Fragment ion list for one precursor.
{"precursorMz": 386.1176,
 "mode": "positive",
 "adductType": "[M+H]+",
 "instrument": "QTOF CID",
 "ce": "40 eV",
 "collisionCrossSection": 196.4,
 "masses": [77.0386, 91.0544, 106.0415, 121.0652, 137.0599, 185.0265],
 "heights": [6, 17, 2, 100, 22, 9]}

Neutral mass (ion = [M+H]+): 386.1176 - 1.0073 = 385.1103 Da.
Formula: C19H19N3O4S, +1.8 ppm, RDBE 12 (one of 135 candidates at 10 ppm).
Going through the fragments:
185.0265 C8H9O3S+, loss of C11H11N3O
121.0652 C8H9O+, loss of C11H11N3O3S
91.0544 C7H7+, loss of C12H13N3O4S; benzyl/tropylium
77.0386 C6H5+, loss of C13H15N3O4S; phenyl
Taken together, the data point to COc1ccc(S(=O)(=O)Nc2nnc(-c3ccc4c(c3)CCC4)o2)c(C)c1 (C19H19N3O4S).
